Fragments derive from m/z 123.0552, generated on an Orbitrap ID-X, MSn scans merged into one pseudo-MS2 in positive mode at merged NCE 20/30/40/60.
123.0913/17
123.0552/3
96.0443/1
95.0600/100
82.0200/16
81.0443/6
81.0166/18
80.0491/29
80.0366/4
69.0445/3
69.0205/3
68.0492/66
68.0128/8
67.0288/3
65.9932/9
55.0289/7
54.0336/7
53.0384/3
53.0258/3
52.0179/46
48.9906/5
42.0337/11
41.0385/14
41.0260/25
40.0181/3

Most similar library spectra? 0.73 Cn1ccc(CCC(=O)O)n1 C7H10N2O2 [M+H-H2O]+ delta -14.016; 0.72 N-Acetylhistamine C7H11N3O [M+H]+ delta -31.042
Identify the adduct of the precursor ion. [M+H-H2O]+
Exact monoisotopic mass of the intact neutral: 140.0586
Which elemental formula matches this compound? C6H8N2O2
Key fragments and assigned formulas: 95.0600 C5H7N2+; 81.0443 C4H5N2+; 80.0491 C5H6N+; 80.0366 C4H4N2+; 69.0445 C3H5N2+; 52.0179 C3H2N+
Structural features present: carboxylic acid; imidazole
Please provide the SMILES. c1(CC)ncc(C(=O)O)[nH]1
